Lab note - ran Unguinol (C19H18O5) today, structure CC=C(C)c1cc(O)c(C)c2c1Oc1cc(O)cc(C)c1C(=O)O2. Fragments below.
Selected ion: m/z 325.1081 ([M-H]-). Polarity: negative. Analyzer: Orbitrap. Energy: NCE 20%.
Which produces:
123.045 2 C7H7O2-
269.081 17 C16H13O4-
281.117 34 C18H17O3-
325.106 100 C19H17O5-
